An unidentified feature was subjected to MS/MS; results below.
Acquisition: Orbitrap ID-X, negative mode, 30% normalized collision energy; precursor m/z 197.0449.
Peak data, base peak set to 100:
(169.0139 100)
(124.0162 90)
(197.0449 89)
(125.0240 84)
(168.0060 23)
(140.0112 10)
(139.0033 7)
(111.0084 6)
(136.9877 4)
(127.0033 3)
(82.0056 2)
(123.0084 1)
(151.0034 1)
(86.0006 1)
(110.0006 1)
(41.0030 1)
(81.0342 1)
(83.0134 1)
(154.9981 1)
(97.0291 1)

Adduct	[M-H]-
Precursor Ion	C9H9O5-
Diagnostic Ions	169.0139 = gallate
Formula	C9H10O5
Class	Benzene and substituted derivatives / Benzoic acids and derivatives
Groups	ester; phenol; benzene ring
Name	Ethyl gallate
Smiles	CCOC(=O)c1cc(O)c(O)c(O)c1
Reported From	Terminalia chebula, Haematoxylum campechianum, among others
